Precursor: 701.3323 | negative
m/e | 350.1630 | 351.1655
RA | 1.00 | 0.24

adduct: [2M-H]-
formula: C19H21N5O2
instrument: Bruker timsTOF Pro 2
collision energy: 40 eV
ccs: 267.6
